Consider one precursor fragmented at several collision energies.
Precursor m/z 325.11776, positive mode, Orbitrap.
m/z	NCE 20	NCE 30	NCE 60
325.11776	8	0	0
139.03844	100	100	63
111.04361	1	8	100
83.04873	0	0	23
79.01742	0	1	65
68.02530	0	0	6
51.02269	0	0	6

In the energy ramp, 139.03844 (C7H7O3+) starts as the base peak and 111.04361 (C6H7O2+) ends as it.
Q: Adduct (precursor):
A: [M+H]+
Q: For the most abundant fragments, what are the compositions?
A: 139.03844 C7H7O3+; 111.04361 C6H7O2+; 83.04873 C5H7O+; 79.01742 C5H3O+
Q: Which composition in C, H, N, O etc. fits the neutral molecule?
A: C18H16N2O4
Q: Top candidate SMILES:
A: n1cn(Cc2ccc(C(=O)OC)o2)c(=O)cc1-c1ccc(C)cc1
